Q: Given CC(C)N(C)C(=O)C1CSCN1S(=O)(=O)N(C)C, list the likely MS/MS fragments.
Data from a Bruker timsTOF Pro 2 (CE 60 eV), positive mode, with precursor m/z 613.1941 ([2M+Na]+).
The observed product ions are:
318.092; 100 [C10H21N3NaO3S2+]
149.069; 3 [C6H10N2NaO+]
Collision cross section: 232.6
